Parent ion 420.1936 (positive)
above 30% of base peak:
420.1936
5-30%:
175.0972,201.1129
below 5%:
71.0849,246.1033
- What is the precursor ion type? [M+H]+
- If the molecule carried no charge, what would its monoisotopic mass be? 419.1870
- what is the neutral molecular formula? C22H22FN7O
- Which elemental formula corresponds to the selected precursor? C22H23FN7O+
- Which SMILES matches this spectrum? N1(c2ncnc(-c3ccc(OC)cc3)c2F)CCN(c2nccn3nc(C)cc23)CC1
- Which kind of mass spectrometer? Orbitrap ID-X
- CE: 20% (normalized)
